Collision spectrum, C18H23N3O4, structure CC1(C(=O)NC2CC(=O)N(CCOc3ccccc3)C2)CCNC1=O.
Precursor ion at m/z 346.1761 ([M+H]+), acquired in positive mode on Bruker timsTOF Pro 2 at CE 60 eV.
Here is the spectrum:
Mass	Int.	label
67.042	50	C4H5N+
77.039	61	C6H5+
80.049	33	C5H6N+
82.065	821	C5H8N+
91.054	43	C7H7+
93.070	30	C7H9+
110.061	999	C6H8NO+
CCS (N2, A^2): 183.9
